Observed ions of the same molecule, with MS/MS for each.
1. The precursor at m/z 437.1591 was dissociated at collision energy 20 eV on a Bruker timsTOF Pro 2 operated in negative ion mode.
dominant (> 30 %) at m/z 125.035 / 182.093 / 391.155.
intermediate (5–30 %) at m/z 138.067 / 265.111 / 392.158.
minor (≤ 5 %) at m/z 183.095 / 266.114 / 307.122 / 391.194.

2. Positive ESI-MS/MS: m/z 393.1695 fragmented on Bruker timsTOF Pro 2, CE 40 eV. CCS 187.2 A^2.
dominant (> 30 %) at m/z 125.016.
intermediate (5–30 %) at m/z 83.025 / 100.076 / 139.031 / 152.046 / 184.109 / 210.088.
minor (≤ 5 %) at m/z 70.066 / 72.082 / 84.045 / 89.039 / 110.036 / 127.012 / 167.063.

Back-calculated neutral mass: 392.1609 from 437.1591 as [M+HCOO]-; 392.1622 from 393.1695 as [M+H]+.
1. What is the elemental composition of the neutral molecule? C19H25ClN4O3
2. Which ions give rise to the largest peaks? from the [M+H]+ precursor, 210.088 C9H12N3O3+, 184.109 C8H14N3O2+, 152.046 C6H6N3O2+, 125.016 C7H6Cl+, 100.076 C5H10NO+
3. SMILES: Cc1noc(C2CN(C(=O)NC(c3ccccc3Cl)C(C)C)CC(C)O2)n1
